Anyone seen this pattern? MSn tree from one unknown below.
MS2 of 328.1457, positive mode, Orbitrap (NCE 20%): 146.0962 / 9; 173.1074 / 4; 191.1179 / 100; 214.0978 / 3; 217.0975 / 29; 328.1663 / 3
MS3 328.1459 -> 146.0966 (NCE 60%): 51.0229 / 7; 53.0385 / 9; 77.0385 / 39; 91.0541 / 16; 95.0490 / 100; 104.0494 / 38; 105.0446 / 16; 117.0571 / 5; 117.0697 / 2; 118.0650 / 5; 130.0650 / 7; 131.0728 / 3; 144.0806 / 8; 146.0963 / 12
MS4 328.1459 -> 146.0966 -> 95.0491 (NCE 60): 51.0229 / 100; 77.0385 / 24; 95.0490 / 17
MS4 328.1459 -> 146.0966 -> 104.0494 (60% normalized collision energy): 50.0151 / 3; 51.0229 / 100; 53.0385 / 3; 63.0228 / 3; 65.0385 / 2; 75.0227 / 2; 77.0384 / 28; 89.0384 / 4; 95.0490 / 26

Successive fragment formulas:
C18H19FN3O2+ -(C8H7FN2O2)-> C10H12N+ -(C3H6)-> C7H6N+
ADDUCT: [M+H]+
FORMULA: C18H18FN3O2
SMILES: O=C(Nc1cccc(F)c1)NC1CCCN(c2ccccc2)C1=O
